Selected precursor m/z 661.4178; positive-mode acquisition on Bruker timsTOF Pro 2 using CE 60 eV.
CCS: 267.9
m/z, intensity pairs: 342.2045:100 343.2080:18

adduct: [2M+Na]+
formula: C19H29NO3
fragments: 342.2045 C19H29NNaO3+
